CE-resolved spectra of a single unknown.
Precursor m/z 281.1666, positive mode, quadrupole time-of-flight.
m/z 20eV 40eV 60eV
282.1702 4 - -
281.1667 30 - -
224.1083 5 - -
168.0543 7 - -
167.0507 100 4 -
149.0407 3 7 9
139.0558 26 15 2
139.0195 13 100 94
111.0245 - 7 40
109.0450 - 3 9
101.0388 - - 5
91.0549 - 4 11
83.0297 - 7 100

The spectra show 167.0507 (C9H8FO2+) as the strongest signal at low energy, with 83.0297 (C5H4F+) taking its place at high energy.
{"adduct": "[M+H]+", "formula": "C15H21FN2O2", "smiles": "CCOc1c(F)cccc1C(=O)N1CC(C)NC(C)C1"}
